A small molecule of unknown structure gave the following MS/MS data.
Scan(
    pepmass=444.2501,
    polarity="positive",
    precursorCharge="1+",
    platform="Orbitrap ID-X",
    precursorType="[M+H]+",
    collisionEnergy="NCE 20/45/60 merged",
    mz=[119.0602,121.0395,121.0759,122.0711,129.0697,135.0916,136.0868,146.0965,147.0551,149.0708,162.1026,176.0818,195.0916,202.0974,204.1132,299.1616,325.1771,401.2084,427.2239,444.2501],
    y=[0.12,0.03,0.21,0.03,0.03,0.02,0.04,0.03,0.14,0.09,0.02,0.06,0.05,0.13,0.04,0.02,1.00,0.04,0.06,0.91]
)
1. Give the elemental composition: C25H29N7O
2. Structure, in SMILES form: O=C(c1ccnc(N2CCNC(c3ccccc3)C2)c1)N1CCCN(c2ncccn2)CC1
3. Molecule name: 1-[2-(3-PHENYLPIPERAZIN-1-YL)PYRIDINE-4-CARBONYL]-4-(PYRIMIDIN-2-YL)-1,4-DIAZEPANE
